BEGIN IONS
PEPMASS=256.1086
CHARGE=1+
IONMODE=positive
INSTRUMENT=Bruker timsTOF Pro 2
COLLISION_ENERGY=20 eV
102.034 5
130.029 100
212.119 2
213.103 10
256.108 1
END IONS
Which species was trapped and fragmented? [M+H-NH3]+. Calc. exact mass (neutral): 272.1273. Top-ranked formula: C14H16N4O2. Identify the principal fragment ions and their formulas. 130.029 C8H4NO+; 102.034 C7H4N+. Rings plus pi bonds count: 9. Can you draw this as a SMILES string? NCC1CCCN1C(=O)c1ccc(-c2ncon2)cc1.
